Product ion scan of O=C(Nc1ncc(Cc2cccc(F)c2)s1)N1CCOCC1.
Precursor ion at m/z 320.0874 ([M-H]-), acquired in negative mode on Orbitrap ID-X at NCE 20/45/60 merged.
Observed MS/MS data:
mz[320.0874]=999, mz[154.0616]=149, mz[97.9939]=148
mz[173.0514]=82, mz[207.0390]=58, mz[41.9980]=54
mz[86.0605]=35, mz[180.0282]=23, mz[56.0500]=22
